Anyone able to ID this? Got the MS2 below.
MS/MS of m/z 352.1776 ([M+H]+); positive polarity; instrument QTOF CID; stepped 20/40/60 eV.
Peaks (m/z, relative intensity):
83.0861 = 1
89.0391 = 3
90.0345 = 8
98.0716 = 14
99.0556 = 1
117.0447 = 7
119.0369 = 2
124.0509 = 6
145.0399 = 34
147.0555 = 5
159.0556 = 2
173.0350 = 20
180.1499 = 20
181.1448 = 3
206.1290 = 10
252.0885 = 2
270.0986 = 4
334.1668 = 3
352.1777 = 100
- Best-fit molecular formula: C19H21N5O2
- 2D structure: Cn1nc(C2CCCCC2)cc1NC(=O)c1n[nH]c2ccccc2c1=O
